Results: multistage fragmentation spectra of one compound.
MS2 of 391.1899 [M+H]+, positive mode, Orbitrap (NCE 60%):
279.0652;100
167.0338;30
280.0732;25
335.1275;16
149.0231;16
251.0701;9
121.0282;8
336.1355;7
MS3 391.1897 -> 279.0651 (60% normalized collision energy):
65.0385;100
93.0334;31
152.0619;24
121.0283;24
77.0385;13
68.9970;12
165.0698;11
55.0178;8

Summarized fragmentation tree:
C25H27O4+ -(C8H16)-> C17H11O4+
Which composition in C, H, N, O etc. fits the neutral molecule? C25H26O4. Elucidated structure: CC(C)=CCc1cc(-c2cc(=O)c3cc(CC=C(C)C)c(O)cc3o2)ccc1O. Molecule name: Licoflavone B.
